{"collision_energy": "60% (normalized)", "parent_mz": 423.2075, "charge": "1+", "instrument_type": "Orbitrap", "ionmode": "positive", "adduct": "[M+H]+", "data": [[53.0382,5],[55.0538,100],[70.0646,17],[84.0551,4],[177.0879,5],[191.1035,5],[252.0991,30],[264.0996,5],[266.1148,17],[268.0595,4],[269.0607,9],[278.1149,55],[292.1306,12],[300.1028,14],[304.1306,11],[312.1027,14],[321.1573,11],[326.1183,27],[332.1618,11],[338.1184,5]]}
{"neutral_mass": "422.2001", "precursor_ion": "C21H27N8S+", "fragments": "332.1618 C18H18N7+; 326.1183 C15H16N7S+; 312.1027 C14H14N7S+; 304.1306 C16H14N7+; 266.1148 C13H12N7+; 252.0991 C12H10N7+; 70.0646 C4H8N+; 55.0538 C4H7+", "formula": "C21H26N8S", "rdbe": "13", "class": "Diazinanes / Piperazines", "groups": "secondary amine, aniline nitrogen, thioether, benzene ring, piperazine, pyrimidine", "name": "KHK-IN-1", "smiles": "CSc1ccccc1Nc1nc(N2CCNCC2)nc2c(NCC3CC3)ncnc12"}
